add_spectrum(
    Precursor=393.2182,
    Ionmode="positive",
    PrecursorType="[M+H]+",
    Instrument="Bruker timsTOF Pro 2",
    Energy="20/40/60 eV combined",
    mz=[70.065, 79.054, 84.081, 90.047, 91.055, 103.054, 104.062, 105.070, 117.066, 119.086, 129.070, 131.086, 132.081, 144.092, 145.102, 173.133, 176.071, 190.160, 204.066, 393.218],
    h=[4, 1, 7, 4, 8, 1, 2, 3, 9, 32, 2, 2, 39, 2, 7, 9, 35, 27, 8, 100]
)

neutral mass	392.2100
formula	C24H28N2O3
diagnostic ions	91.055 = benzyl/tropylium; 84.081 = tetrahydropyridinium (piperidine type)
smiles	CCc1ccc(C2CCCN(C(=O)Cc3ccc(N4CCOC4=O)cc3)C2)cc1
